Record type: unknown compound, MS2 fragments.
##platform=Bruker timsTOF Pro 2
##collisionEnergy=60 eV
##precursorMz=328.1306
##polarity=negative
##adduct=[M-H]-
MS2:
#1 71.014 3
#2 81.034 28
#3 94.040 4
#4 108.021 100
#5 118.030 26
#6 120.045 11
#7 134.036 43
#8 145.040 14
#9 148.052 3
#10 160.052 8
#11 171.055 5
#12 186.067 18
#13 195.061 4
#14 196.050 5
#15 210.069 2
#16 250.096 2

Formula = C17H19N3O4
Smiles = COc1ccc(Cn2nccc2NC(=O)C2CCC2C(=O)O)cc1
Name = rac-(1R,2R)-2-({1-[(4-methoxyphenyl)methyl]-1H-pyrazol-5-yl}carbamoyl)cyclobutane-1-carboxylic acid
